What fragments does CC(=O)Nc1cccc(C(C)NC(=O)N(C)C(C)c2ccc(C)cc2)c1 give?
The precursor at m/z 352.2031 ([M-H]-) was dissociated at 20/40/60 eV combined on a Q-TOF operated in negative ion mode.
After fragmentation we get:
352.204  999 C21H26N3O2-
160.077  702 C10H10NO-
203.083  539 C11H11N2O2-
234.125  290 C12H16N3O2-
118.066  258 C8H8N-
135.093  170 C8H11N2-
192.114  134 C10H14N3O-
134.061  80 C8H8NO-
92.050  40 C6H6N-
177.100  37
161.070  27
133.076  24 C8H9N2-
